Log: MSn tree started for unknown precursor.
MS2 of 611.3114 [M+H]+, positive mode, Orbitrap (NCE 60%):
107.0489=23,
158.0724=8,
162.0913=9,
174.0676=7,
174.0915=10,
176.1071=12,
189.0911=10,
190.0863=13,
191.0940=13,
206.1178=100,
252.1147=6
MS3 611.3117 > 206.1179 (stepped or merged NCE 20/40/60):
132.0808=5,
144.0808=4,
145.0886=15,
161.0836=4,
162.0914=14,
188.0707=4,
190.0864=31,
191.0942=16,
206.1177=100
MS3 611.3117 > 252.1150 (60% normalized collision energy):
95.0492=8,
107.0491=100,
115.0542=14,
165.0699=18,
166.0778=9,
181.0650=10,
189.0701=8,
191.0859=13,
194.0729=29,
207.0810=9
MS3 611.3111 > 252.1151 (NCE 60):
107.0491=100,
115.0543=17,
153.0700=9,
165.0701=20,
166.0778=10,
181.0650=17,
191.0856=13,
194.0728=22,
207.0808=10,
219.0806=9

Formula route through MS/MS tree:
C37H43N2O6+ -(C25H27NO4)-> C12H16NO2+
C37H43N2O6+ -(C20H27N2O4)-> C17H16O2+
C37H43N2O6+ -(C20H27N2O4)-> C17H16O2+
Which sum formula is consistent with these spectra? C37H42N2O6. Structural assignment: COc1cc2c(cc1OC)C(Cc1ccc(O)c(Oc3cc4c(cc3OC)CCN(C)C4Cc3ccc(O)cc3)c1)N(C)CC2. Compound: Liensinine.
